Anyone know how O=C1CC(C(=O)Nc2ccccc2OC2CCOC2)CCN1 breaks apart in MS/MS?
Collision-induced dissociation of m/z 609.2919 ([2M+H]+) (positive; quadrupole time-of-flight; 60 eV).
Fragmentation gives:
71.0493 (4%)  98.0602 (15%)  110.0602 (5%)  126.0553 (100%)  180.1017 (12%)  217.0966 (9%)  218.0829 (5%)  235.1084 (6%)
CCS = 233.6
